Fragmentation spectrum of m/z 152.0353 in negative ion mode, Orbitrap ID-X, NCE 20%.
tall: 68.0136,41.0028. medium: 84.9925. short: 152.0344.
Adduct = [M-H]-
Formula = C7H7NO3
Groups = carboxylic acid
Smiles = O=C(O)c1conc1C1CC1
